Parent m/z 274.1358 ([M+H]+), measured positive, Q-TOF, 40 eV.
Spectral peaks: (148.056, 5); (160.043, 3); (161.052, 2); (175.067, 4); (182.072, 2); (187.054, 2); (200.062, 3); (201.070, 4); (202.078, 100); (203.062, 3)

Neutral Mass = 273.1277
Candidate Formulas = C12H17F2N3O2 (-1.3 ppm), C15H16FN3O (+2.9 ppm), C9H18F3N3O3 (-5.5 ppm), C8H13F2N9 (+8.5 ppm); 16 CHNOPSFCl formulas within 10 ppm
Formula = C15H16FN3O
Smiles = Cc1cc(F)cc2c(NC(C)CCO)c(C#N)cnc12
Name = 6-fluoro-4-[(4-hydroxybutan-2-yl)amino]-8-methylquinoline-3-carbonitrile
